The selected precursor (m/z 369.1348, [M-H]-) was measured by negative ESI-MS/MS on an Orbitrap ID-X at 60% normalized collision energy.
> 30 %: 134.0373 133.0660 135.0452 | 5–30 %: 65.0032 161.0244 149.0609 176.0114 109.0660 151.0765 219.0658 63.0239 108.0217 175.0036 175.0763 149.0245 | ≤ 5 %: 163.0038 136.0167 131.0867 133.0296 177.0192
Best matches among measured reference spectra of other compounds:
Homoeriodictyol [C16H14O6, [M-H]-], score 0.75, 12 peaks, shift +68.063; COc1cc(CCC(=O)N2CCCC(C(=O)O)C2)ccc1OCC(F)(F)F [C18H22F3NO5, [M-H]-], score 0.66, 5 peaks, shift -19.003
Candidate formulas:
C14H22N6O4S (-0.7 ppm), C21H22O6 (+1.2 ppm), C15H23FN6S2 (+3.0 ppm); 45 CHNOPSFCl formulas within 5 ppm
Assigned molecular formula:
C21H22O6
Assigned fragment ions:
176.0114 C9H4O4-; 161.0244 C9H5O3-; 151.0765 C9H11O2-; 149.0609 C9H9O2-; 135.0452 C8H7O2-; 134.0373 C8H6O2-; 133.0660 C9H9O-; 109.0660 C7H9O-
Any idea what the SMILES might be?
COc1cc(C2CC(=O)c3c(cc(O)c(CC=C(C)C)c3O)O2)ccc1O
So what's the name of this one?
5,7-dihydroxy-2-(4-hydroxy-3-methoxyphenyl)-6-(3-methylbut-2-enyl)-2,3-dihydrochromen-4-one
What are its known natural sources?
Paulownia tomentosa
